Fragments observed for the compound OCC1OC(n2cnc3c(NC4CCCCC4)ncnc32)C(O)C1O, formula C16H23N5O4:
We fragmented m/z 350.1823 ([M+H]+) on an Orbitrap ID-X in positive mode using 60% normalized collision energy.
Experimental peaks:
large (> 30 %) | 136.0614 [C5H6N5+]
medium (5–30 %) | 218.1402 [C11H16N5+]
small (≤ 5 %) | 55.0540 [C4H7+],83.0851 [C6H11+]
